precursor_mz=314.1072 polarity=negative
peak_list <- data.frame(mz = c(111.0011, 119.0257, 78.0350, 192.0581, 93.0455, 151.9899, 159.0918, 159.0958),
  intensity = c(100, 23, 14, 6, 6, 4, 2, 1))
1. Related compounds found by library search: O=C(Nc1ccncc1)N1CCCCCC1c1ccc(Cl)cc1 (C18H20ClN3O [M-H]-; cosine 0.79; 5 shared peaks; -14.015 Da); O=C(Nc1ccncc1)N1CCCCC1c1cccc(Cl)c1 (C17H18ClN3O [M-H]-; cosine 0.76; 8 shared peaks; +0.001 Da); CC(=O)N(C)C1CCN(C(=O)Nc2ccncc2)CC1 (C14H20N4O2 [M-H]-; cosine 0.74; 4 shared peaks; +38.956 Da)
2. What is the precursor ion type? [M-H]-
3. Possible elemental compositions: C17H18ClN3O (+2.0 ppm), C15H23ClNO2P (-3.2 ppm), C10H21NO10 (-6.6 ppm); 43 CHNOPSFCl formulas within 10 ppm
4. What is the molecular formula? C17H18ClN3O
5. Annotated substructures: urea; benzene ring; pyridine; piperidine; aryl chloride
6. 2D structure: O=C(Nc1ccncc1)N1CCCCC1c1ccc(Cl)cc1
7. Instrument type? Bruker timsTOF Pro 2
8. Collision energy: 40 eV
9. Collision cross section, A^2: 179.7
